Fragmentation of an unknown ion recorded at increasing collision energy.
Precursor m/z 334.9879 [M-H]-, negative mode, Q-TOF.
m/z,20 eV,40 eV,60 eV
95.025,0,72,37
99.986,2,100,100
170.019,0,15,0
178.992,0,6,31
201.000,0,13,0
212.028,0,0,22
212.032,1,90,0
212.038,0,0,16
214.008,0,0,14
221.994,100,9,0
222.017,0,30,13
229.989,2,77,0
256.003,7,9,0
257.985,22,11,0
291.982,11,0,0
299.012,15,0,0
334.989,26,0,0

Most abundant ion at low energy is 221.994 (C8H4ClF3NO-); at high energy it is 99.986 (C3H2NOS-).
1. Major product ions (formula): 299.012 C12H6F3N2O2S-, 221.994 C8H4ClF3NO-, 99.986 C3H2NOS-
2. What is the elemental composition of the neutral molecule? C12H8ClF3N2O2S
3. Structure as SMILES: O=C(NCc1csc(=O)[nH]1)c1ccc(C(F)(F)F)cc1Cl
